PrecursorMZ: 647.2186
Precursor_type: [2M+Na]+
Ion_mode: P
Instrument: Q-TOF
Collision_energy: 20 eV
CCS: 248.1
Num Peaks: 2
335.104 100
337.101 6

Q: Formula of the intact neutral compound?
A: C14H20N2O4S
